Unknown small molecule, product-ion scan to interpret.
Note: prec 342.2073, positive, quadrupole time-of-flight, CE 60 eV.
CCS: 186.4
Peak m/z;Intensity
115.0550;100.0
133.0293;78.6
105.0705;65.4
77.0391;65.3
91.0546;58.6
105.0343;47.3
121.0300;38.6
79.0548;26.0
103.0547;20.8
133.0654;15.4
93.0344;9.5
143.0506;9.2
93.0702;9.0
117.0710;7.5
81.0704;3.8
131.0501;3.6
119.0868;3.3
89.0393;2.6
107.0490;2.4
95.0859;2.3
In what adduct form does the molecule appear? [M+H]+. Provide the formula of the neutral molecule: C21H27NO3. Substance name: 2-(2-cyclopropoxybenzoyl)-1-(oxan-4-yl)-2-azaspiro[3.3]heptane. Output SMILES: O=C(c1ccccc1OC1CC1)N1CC2(CCC2)C1C1CCOCC1.
